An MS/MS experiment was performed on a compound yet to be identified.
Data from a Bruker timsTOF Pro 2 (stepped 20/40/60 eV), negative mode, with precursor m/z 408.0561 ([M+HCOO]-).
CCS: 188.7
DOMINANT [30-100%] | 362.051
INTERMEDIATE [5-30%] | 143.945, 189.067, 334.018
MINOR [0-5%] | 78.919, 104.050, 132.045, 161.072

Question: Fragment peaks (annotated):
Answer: 362.051 C16H17BrN3O2-, 334.018 C14H13BrN3O2-, 189.067 C10H9N2O2-, 161.072 C9H9N2O-, 143.945 C4H3BrN-
Question: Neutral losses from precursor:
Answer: CH2O2 (formic acid from the adduct) to 362.051, C3H6O2 (C3H6O2 (methyl acetate or propionic acid)) to 334.018
Question: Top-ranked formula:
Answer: C16H18BrN3O2
Question: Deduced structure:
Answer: CCn1cc(Br)cc1C(=O)NCc1cccc(C(=O)NC)c1
